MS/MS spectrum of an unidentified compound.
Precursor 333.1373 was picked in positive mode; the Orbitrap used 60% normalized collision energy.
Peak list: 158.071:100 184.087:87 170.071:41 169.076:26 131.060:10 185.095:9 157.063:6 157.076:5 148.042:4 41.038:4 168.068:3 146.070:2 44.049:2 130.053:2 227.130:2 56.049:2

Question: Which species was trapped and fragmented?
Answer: [M+H]+
Question: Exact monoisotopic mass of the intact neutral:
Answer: 332.1307
Question: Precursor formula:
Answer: C16H21N4O2S+
Question: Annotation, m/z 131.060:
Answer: C8H7N2+
Question: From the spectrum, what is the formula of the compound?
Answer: C16H20N4O2S
Question: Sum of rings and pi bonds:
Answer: 9
Question: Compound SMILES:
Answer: CN(CC1CN(c2ncnc3ccccc23)C1)S(=O)(=O)C1CC1
Question: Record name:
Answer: N-methyl-N-{[1-(quinazolin-4-yl)azetidin-3-yl]methyl}cyclopropanesulfonamide
